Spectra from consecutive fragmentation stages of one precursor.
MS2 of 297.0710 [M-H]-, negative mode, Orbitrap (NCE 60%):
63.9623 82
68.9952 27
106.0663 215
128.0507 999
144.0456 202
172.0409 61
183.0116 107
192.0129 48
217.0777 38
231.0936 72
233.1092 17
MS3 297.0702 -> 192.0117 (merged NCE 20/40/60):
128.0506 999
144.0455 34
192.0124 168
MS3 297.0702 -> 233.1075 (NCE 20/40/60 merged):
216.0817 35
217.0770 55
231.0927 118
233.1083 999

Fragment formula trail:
C16H13N2O2S- -(C7H7N)-> C9H6NO2S-
{"formula": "C16H14N2O2S", "smiles": "Cc1ccccc1NS(=O)(=O)c1cccc2ncccc12"}
